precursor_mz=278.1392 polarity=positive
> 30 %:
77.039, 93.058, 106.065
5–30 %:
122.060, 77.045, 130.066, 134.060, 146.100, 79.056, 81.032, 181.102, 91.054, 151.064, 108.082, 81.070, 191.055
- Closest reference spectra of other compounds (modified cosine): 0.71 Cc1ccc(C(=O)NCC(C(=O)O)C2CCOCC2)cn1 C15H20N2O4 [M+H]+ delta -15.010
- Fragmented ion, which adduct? [M+H]+
- What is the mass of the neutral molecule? 277.1314
- Elemental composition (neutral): C15H19NO4
- Seeing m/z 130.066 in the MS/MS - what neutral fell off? C6H12O4
- Degree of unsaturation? 7
- SMILES: Cc1cc(NC(=O)C2CCOC(C)C2)ccc1C(=O)O
- What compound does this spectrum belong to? 2-methyl-4-(2-methyloxane-4-amido)benzoic acid
- MS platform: Bruker timsTOF Pro 2
- Energy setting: 60 eV
- Collision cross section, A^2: 169.3
